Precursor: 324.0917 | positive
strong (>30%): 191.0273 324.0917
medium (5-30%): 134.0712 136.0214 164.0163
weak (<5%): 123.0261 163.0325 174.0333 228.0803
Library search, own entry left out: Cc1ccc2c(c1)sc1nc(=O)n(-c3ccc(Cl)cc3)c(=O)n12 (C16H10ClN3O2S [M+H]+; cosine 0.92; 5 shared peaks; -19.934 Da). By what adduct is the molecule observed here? [M+H]+. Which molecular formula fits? C16H13N5OS. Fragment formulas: 191.0273 C9H7N2OS+, 163.0325 C8H7N2S+, 136.0214 C7H6NS+, 134.0712 C7H8N3+. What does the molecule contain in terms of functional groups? amide; benzene ring; imidazole; thiazole. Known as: 2-methyl-N-(4-methyl-1,3-benzothiazol-2-yl)imidazo[1,2-b]pyridazine-6-carboxamide. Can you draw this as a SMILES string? Cc1cn2nc(C(=O)Nc3nc4c(C)cccc4s3)ccc2n1. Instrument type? Orbitrap ID-X. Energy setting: NCE 20/45/60 merged.
